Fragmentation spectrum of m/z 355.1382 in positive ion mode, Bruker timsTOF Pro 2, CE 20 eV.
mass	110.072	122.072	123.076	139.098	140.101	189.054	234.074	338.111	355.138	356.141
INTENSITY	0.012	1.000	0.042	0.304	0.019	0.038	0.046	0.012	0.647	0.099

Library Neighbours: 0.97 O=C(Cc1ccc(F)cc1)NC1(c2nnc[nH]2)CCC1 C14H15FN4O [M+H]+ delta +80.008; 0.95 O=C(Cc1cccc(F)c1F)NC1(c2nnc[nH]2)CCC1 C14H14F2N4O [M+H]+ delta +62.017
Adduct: [M+H]+
Formula: C16H17F3N4O2
Fragments: 234.074 C10H11F3NO2+, 189.054 C9H8F3O+
Groups: amide; benzene ring; trifluoromethyl
Name: N-[1-(4H-1,2,4-triazol-3-yl)cyclobutyl]-2-[3-(2,2,2-trifluoroethoxy)phenyl]acetamide
Smiles: O=C(Cc1cccc(OCC(F)(F)F)c1)NC1(c2nnc[nH]2)CCC1
